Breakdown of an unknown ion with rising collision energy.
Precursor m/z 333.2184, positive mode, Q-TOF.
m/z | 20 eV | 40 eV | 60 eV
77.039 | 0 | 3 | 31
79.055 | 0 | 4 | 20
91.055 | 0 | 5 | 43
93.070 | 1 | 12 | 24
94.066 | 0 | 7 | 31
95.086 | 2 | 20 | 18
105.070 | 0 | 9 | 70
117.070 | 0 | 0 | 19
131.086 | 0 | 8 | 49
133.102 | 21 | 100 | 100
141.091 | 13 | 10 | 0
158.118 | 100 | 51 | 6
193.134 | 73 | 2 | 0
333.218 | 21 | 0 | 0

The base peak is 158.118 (C8H16NO2+) when the collision energy is low and 133.102 (C10H13+) when it is high.
Identify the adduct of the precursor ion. [M+H]+
MS2 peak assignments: 193.134 C11H17N2O+; 158.118 C8H16NO2+; 141.091 C8H13O2+; 133.102 C10H13+; 131.086 C10H11+; 117.070 C9H9+; 105.070 C8H9+; 95.086 C7H11+
Which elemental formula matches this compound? C19H28N2O3
Propose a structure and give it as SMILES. C1COCC12CC(NC(=O)NCCc1c(C)cccc1C)CCO2
What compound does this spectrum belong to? 1-[2-(2,6-dimethylphenyl)ethyl]-3-{2,6-dioxaspiro[4.5]decan-9-yl}urea
